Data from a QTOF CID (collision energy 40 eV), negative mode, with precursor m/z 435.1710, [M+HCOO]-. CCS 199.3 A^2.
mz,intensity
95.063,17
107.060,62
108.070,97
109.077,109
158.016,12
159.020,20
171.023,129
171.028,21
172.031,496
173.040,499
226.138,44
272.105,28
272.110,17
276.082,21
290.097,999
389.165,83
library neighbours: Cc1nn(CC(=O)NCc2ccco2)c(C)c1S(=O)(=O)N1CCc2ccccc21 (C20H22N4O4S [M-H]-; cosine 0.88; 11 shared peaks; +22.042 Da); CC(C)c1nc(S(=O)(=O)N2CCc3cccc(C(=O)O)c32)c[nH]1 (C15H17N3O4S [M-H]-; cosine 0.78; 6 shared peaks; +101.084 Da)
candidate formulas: C17H20F2N8O (0.0 ppm), C19H26N4O3S (+0.6 ppm), C13H27N8O2PS (+3.2 ppm), C16H27F5N2OS (-9.3 ppm); 106 CHNOPSFCl formulas within 10 ppm
formula: C19H26N4O3S
fragments: 290.097 C14H16N3O2S-; 172.031 C6H8N2O2S-; 171.023 C6H7N2O2S-; 109.077 C6H9N2-; 108.070 C6H8N2-
smiles: CCC(C)NC(=O)Cn1nc(C)c(S(=O)(=O)N2CCc3ccccc32)c1C
